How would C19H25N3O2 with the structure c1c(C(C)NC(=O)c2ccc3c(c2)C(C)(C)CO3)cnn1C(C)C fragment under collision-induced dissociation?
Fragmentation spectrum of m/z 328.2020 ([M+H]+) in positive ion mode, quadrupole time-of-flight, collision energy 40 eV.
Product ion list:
95.0611 100
107.0498 5
137.1079 14
149.0965 11
175.0757 30
192.1024 21
Ion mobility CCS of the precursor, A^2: 193.6
